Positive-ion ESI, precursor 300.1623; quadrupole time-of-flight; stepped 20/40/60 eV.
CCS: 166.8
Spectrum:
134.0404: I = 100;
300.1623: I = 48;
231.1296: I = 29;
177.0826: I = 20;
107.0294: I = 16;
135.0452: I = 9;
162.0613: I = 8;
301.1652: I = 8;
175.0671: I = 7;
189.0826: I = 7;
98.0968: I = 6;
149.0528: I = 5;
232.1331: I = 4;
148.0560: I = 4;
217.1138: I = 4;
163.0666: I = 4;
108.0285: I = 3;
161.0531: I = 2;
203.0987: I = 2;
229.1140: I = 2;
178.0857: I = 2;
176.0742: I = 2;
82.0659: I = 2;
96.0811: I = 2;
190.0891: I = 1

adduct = [M+H]+
candidate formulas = C16H18FN5 (+1.3 ppm), C15H23ClFN3 (-4.8 ppm), C12H26FNO4S (-5.5 ppm), C15H22FNO4 (+5.8 ppm), C13H24F3NOS (+6.5 ppm); 23 CHNOPSFCl formulas within 10 ppm
formula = C16H18FN5
fragments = 231.1296 C14H16FN2+; 177.0826 C10H10FN2+; 134.0404 C8H5FN+
smiles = N#Cc1cc(F)ccc1CN1CCCC(Cn2ccnn2)C1
